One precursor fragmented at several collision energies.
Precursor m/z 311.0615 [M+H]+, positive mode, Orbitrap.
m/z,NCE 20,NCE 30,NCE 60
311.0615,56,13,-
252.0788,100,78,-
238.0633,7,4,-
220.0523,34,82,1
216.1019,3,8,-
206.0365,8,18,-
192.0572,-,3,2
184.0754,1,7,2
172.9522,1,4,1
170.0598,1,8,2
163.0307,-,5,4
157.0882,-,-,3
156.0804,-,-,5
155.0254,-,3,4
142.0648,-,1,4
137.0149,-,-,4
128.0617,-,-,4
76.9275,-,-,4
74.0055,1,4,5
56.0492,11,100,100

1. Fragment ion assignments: 252.0788 C13H15ClNO2+; 220.0523 C12H11ClNO+; 206.0365 C11H9ClNO+
2. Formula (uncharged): C14H15ClN2O2S
3. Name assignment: methyl 4-(2-chlorophenyl)-1,6-dimethyl-2-thioxo-1,2,3,4-tetrahydro-5-pyrimidinecarboxylate
4. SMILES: c1cccc(Cl)c1C1NC(=S)N(C)C(C)=C1C(=O)OC
